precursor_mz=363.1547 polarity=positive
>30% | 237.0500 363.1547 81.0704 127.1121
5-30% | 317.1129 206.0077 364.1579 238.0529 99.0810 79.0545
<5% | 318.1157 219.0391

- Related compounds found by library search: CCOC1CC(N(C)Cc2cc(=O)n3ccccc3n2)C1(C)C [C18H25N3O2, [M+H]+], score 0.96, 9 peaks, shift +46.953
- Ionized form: [M+H]+
- Which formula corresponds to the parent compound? C19H23FN2O2S
- Which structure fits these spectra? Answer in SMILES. CCOC1CC(N(C)C(=O)c2csc(-c3ccccc3F)n2)C1(C)C
- Name: N-(3-ethoxy-2,2-dimethylcyclobutyl)-2-(2-fluorophenyl)-N-methyl-1,3-thiazole-4-carboxamide
- Which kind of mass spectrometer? Bruker timsTOF Pro 2
- Collision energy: 20 eV
- CCS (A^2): 185.9
